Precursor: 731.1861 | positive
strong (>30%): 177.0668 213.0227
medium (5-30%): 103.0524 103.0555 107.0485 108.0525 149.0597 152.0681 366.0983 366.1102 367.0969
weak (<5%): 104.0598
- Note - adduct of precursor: [2M+H]+
- Molecular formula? C15H18F3NO4S
- Assign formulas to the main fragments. 152.0681 C6H9F3N+, 149.0597 C9H9O2+, 103.0524 C8H7+
- SMILES: O=C(O)CCc1ccc(S(=O)(=O)N2CCCC(C(F)(F)F)C2)cc1
- Which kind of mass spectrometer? Bruker timsTOF Pro 2
- Collision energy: 60 eV
- Collision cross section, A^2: 241.3
